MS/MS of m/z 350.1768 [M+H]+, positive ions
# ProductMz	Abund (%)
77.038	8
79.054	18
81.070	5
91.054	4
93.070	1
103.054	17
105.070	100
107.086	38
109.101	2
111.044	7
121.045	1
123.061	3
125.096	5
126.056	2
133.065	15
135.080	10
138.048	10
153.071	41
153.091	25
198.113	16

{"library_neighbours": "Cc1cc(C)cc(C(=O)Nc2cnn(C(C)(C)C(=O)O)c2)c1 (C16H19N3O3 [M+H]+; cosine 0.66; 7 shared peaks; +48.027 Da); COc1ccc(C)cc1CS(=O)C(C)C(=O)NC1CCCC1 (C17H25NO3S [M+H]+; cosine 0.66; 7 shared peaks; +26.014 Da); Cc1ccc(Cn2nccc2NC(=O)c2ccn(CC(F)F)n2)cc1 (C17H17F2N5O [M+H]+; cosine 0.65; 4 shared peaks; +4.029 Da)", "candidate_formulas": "C19H24FNO4 (+1.7 ppm), C14H25ClFN5O2 (+4.1 ppm), C13H25FN5O3P (+4.6 ppm); 41 CHNOPSFCl formulas within 10 ppm", "formula": "C19H24FNO4", "smiles": "COc1ccccc1C(CF)NC(=O)C12CCC(C(=O)O)(CC1)CC2", "instrument": "Bruker timsTOF Pro 2", "collision_energy": "40 eV", "ccs": "183.3"}
